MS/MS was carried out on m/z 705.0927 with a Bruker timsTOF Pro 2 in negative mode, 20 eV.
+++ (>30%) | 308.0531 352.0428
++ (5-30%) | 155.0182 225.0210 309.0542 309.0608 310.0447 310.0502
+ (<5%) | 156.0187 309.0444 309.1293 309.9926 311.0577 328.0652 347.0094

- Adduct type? [2M-H]-
- Give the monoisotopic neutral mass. 353.0489
- Formula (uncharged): C16H16ClNO4S
- Proposed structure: O=S(=O)(NC1CCOC1)c1ccc(Oc2ccccc2Cl)cc1
